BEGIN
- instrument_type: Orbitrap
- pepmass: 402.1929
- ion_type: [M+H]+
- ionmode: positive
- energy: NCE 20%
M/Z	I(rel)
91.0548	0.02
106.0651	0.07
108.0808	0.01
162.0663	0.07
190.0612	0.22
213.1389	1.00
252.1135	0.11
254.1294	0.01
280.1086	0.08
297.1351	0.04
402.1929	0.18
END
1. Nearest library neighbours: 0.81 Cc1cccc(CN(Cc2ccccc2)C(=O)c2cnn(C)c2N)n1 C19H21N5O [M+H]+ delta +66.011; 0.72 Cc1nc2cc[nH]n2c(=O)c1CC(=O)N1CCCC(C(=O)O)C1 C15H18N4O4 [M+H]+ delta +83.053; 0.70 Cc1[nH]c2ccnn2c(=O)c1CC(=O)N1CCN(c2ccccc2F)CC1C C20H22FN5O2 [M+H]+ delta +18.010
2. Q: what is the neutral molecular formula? C23H23N5O2
3. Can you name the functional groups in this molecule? amide; benzene ring; pyridine; pyrazole; pyrimidine
4. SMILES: Cc1nc2cc[nH]n2c(=O)c1CC(=O)N(Cc1ccccc1)C(C)c1ccccn1
